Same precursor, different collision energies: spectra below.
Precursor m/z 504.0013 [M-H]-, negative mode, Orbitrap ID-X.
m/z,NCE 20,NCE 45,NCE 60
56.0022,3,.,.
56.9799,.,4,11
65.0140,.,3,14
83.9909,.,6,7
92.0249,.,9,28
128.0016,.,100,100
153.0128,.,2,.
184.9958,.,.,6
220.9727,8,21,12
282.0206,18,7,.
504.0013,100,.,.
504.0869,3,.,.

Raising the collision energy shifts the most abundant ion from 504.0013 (C17H11Cl2F3N7O2S-) to 128.0016 (C4H3ClN3-).
fragments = 128.0016 C4H3ClN3-, 92.0249 C4H2N3-
formula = C17H12Cl2F3N7O2S
class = Pyrimidines and pyrimidine derivatives
smiles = s1c(C(=O)Nc2cc(C(F)(F)F)c(Cl)cn2)cnc1C(C)NC(=O)c1ncnc(N)c1Cl
